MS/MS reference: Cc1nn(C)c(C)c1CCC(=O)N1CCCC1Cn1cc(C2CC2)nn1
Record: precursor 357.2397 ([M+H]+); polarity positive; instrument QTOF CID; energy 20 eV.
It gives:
{(123.0923, 21.9) [C7H11N2+] (165.1392, 2.6) (248.1763, 100.0) [C14H22N3O+] (301.2029, 2.5) (329.2345, 11.9) (357.2402, 59.7) [C19H29N6O+]}
Collision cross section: 178.5
